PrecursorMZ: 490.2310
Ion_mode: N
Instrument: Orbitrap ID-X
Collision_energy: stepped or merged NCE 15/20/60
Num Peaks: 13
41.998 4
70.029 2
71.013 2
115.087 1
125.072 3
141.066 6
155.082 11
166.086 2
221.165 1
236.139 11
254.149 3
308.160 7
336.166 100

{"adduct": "[M+HCOO]-", "neutral_mass": "445.2325", "precursor_ion": "C23H32N5O7-", "fragments": "308.160 C15H22N3O4-, 236.139 C12H18N3O2-, 155.082 C7H11N2O2-, 141.066 C6H9N2O2-, 41.998 CNO-", "diagnostic_ions": "41.998 = cyanate", "formula": "C22H31N5O5", "rdbe": "10", "groups": "amide, ketone, carbamate, benzene ring", "smiles": "CC(C)CC(NC(=O)OCc1ccccc1)C(=O)NC(C(=O)NCC(=O)C=[N+]=[N-])C(C)C", "name": "Z-Lvg-chn2"}
